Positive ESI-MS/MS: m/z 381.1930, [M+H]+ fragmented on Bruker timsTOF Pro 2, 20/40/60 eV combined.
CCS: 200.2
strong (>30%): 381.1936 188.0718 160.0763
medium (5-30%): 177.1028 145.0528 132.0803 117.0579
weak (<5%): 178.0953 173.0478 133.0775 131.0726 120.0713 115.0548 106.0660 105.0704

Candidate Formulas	C15H30Cl2N6O (-0.2 ppm), C21H24N4O3 (+2.3 ppm), C16H24F4N4O2 (+5.7 ppm), C18H34ClO4P (-6.8 ppm); 69 CHNOPSFCl formulas within 10 ppm
Formula	C21H24N4O3
Groups	amide, lactam, benzene ring, pyridine, morpholine
Smiles	CC1(C)C(=O)Nc2cc(C(=O)NCc3cccc(N4CCOCC4)n3)ccc21
